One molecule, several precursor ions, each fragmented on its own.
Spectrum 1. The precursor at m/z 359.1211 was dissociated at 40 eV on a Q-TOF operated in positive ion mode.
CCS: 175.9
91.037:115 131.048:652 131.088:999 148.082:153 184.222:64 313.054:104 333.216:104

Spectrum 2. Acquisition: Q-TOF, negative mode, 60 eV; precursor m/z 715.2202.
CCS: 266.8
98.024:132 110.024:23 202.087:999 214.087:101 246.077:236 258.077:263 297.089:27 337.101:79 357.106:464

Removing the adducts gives 358.1138 from 359.1211 as [M+H]+; 358.1137 from 715.2202 as [2M-H]-.
State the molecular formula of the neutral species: C16H17F3N2O4. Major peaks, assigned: from the [2M-H]- precursor, 357.106 C16H16F3N2O4-; 258.077 C14H12NO4-; 246.077 C13H12NO4-; 202.087 C12H12NO2-; 98.024 C4H4NO2-. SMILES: O=C(O)c1cccc(CCNC(=O)C2CC(=O)N(CC(F)(F)F)C2)c1.
